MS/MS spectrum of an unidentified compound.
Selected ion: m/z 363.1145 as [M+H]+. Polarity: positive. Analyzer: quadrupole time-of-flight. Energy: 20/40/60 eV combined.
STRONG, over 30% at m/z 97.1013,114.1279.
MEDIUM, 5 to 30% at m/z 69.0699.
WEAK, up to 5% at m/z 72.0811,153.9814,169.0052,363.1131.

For [M+H]+ the neutral molecule weighs 363.1145 - 1.0073 = 362.1072.
Mass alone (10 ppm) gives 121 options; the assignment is C15H23ClN2O4S, error +1.4 ppm, RDBE 5.
Given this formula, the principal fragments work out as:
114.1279 C7H16N+, loss of C8H8ClNO4S
97.1013 C7H13+, loss of C8H11ClN2O4S
Suggested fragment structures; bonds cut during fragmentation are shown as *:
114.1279 *C(C)(CN)CC(C)C
97.1013 *CC(*)(C)CC(C)C
Assigned: methyl 3-[(1-amino-2,4-dimethylpentan-2-yl)sulfamoyl]-5-chlorobenzoate / C15H23ClN2O4S / COC(=O)c1cc(Cl)cc(S(=O)(=O)NC(C)(CN)CC(C)C)c1
